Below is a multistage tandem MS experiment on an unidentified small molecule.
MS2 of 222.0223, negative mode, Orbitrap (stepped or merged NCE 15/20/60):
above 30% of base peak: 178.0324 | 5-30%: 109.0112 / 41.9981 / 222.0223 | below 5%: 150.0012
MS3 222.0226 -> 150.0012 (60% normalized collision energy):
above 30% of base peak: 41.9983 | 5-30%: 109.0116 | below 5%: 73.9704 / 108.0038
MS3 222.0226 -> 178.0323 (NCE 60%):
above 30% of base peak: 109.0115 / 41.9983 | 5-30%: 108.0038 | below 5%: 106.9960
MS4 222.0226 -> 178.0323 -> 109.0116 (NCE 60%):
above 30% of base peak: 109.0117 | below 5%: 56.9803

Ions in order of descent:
C10H8NO3S- -(C3H4O2)-> C7H4NOS-
C10H8NO3S- -(CO2)-> C9H8NOS-
Anyone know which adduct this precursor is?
[M-H]-
Composition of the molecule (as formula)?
C10H9NO3S
Structure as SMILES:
CC(C(=O)O)n1sc2ccccc2c1=O
